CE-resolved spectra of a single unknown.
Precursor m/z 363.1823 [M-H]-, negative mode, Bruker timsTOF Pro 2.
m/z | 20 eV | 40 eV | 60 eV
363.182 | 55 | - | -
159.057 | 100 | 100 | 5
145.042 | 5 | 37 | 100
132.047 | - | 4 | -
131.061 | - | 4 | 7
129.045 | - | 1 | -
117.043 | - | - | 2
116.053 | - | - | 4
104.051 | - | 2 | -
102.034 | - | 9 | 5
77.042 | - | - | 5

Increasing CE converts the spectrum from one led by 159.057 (C9H7N2O-) to one led by 145.042 (C8H5N2O-).
Which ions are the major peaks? 159.057 C9H7N2O-; 145.042 C8H5N2O-. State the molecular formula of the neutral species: C21H24N4O2. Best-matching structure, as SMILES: CCN(CCCNC(=O)Cn1cnc2ccccc2c1=O)c1ccccc1. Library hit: N-{3-[ethyl(phenyl)amino]propyl}-2-(4-oxo-3,4-dihydroquinazolin-3-yl)acetamide.
